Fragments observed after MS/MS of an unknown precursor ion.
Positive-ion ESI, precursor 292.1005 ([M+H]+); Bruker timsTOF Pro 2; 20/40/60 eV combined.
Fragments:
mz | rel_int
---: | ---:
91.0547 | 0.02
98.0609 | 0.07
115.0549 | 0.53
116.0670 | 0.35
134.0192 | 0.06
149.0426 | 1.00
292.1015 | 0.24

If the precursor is [M+H]+, then M = 292.1005 - 1.0073 = 291.0932 Da.
Accurate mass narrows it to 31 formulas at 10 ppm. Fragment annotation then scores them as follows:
C15H17NO3S +1.1 ppm, 83%
C9H18N5O2PS +4.6 ppm, 83%
C8H14FN7O2S +6.4 ppm, 83%
C13H16F3NOS +9.5 ppm, 83%
Coverage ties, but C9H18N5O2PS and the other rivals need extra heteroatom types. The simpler C15H17NO3S is right (+1.1 ppm; RDBE 8).
So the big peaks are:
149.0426 C9H9S+, loss of C6H9NO3
134.0192 C8H6S+, loss of C7H12NO3
115.0549 C9H7+, loss of C6H11NO3S
98.0609 C5H8NO+, loss of C10H10O2S
Give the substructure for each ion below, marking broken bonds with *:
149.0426 *C1SCCc2ccccc21
134.0192 *SCCc1ccccc1*
Assigned: 1-(3,4-dihydro-1H-2-benzothiopyran-1-carbonyl)pyrrolidine-3-carboxylic acid / C15H17NO3S / O=C(O)C1CCN(C(=O)C2SCCc3ccccc32)C1
